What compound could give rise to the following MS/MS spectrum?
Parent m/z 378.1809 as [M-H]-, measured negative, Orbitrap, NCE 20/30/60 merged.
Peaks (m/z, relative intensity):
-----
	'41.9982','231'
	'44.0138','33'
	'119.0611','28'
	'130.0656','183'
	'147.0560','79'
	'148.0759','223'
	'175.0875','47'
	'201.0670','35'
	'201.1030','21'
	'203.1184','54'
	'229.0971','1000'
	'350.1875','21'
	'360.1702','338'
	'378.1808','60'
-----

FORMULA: C22H25N3O3
SMILES: O=C(NCc1cccc(NC(=O)C2CCC2)c1)NC1c2ccccc2CC1O
